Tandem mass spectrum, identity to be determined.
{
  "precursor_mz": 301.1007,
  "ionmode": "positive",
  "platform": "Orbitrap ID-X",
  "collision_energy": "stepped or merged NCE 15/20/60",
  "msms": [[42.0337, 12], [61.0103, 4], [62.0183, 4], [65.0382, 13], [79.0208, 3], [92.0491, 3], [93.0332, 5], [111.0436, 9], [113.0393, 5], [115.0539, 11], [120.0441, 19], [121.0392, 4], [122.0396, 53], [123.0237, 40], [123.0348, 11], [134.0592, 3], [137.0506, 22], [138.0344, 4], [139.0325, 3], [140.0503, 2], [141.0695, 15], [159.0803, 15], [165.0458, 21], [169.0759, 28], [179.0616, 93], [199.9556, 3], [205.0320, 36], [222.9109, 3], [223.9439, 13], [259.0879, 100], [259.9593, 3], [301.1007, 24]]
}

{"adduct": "[M+H]+", "formula": "C16H16N2O2S", "smiles": "O=S(=O)(c1ccc2cc(C)ccc2c1)n1nc(C)cc1C"}
